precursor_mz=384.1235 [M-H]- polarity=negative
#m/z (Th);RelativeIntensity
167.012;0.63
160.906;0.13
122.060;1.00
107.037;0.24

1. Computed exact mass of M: 385.1306
2. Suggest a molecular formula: C19H20ClN5O2
3. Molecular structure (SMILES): COc1cccc(NC(=O)C2CCN(c3nnc4c(Cl)cccn34)CC2)c1
4. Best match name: 1-{8-CHLORO-[1,2,4]TRIAZOLO[4,3-A]PYRIDIN-3-YL}-N-(3-METHOXYPHENYL)PIPERIDINE-4-CARBOXAMIDE
5. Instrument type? Orbitrap ID-X
6. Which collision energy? NCE 45
